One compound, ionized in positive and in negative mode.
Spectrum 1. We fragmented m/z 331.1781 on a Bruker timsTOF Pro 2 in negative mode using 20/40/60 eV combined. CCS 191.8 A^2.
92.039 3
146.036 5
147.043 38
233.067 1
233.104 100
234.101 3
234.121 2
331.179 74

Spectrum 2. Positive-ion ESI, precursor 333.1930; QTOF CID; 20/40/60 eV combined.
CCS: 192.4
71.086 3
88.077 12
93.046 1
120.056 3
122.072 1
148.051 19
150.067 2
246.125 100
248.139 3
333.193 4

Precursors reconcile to 332.1854 from 331.1781 as [M-H]-; 332.1857 from 333.1930 as [M+H]+.
Question: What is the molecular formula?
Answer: C17H24N4O3
Question: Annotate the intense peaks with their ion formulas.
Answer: from the [M-H]- precursor, 233.104 C11H13N4O2-; 146.036 C7H4N3O-; 92.039 C5H4N2-
Question: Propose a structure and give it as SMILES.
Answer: CCC(C)Cc1nc(-c2cc(CN3CCOCC3)c[nH]c2=O)no1
